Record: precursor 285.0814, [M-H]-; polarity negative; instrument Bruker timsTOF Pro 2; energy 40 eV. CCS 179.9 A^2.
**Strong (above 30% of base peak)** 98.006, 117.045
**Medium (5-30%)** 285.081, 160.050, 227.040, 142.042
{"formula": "C14H14N4OS", "groups": "amide, benzene ring, pyrazole, thiazole", "smiles": "n1cc(C)sc1C(C)NC(=O)c1cccc2cn[nH]c12"}
